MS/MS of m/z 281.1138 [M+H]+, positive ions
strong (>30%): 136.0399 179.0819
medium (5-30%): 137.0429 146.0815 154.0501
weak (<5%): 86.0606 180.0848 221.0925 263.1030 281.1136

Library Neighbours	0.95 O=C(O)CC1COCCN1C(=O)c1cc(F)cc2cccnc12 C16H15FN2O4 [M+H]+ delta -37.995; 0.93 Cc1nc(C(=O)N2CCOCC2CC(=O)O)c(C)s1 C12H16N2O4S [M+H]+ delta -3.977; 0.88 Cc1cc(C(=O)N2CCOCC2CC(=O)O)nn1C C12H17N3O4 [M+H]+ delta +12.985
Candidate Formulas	C9H12F4N6 (+2.0 ppm), C13H16N2O5 (+2.1 ppm), C13H25ClS2 (-7.5 ppm), C12H17N4O2P (-8.5 ppm); 26 CHNOPSFCl formulas within 10 ppm
Formula	C13H16N2O5
Smiles	Cc1ccc(C(=O)N2CCOCC2CC(=O)O)c(=O)[nH]1
Name	2-[4-(6-methyl-2-oxo-1,2-dihydropyridine-3-carbonyl)morpholin-3-yl]acetic acid
Instrument	Bruker timsTOF Pro 2
Collision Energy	20 eV
Ccs	160.2
